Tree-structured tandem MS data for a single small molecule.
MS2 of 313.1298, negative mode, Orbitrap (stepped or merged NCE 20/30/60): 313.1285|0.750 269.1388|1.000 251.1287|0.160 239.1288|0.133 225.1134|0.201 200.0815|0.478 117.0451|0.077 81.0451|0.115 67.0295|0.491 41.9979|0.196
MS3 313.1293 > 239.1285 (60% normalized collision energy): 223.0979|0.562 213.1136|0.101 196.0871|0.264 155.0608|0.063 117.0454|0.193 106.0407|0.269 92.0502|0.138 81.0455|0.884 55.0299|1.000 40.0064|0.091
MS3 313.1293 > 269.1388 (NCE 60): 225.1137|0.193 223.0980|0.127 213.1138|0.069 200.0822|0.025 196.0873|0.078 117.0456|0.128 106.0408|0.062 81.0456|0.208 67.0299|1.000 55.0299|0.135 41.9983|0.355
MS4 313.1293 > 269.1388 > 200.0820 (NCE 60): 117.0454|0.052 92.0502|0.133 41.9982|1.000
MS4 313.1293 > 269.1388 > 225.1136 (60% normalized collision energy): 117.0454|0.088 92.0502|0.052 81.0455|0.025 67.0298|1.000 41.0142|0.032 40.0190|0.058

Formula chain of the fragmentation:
C16H17N4O3- -(C2H2O3)-> C14H15N4-
C16H17N4O3- -(CO2)-> C15H17N4O- -(C4H7N)-> C11H10N3O-
C16H17N4O3- -(CO2)-> C15H17N4O- -(C2H4O)-> C13H13N4-
Which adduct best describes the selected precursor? [M-H]-. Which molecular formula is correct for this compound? C16H18N4O3. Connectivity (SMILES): Cc1cc(Nc2ccccc2C(=O)O)nc(N2CCOCC2)n1.
